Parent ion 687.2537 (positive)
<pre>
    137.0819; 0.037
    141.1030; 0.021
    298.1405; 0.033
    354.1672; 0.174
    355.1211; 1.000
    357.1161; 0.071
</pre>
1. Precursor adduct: [2M+Na]+
2. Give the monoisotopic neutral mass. 332.1307
3. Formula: C16H20N4O2S
4. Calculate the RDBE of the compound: 9
5. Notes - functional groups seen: amide; tertiary amine; nitrile; pyrrolidine; thiophene
6. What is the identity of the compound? 1-[1-({3-cyano-4H,5H,6H-cyclopenta[b]thiophen-2-yl}carbamoyl)ethyl]pyrrolidine-3-carboxamide
7. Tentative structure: CC(C(=O)Nc1sc2c(c1C#N)CCC2)N1CCC(C(N)=O)C1
8. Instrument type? Bruker timsTOF Pro 2
9. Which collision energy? stepped 20/40/60 eV
10. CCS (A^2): 248.5
